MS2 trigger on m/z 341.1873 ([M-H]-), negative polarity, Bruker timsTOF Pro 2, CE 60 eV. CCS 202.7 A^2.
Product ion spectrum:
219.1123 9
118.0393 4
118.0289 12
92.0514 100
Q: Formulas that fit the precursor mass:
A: C20H26N2O3 (+0.7 ppm), C10H24F2N8O3 (+1.9 ppm), C13H31FN4OS2 (+6.6 ppm), C18H25F3N2O (+7.8 ppm); 39 CHNOPSFCl formulas within 10 ppm
Q: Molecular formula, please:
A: C20H26N2O3
Q: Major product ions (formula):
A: 219.1123 C12H15N2O2-; 118.0289 C7H4NO-; 92.0514 C6H6N-
Q: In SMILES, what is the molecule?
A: O=C(CC1=CCCCC1)Nc1ccc(C(=O)NC2CCOCC2)cc1
